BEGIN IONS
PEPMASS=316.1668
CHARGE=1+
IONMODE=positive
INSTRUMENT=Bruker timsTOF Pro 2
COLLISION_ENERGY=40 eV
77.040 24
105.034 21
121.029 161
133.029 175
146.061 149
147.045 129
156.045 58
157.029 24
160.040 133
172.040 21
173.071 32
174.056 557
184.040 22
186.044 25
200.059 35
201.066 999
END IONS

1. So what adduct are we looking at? [M+H]+
2. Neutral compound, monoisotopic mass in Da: 315.1583
3. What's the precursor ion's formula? C17H22N3O3+
4. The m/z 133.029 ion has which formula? C8H5O2+
5. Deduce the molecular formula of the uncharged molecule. C17H21N3O3
6. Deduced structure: C(=O)(c1ccccc1Oc1cnn(C)c1)N1CCOCC(C)C1
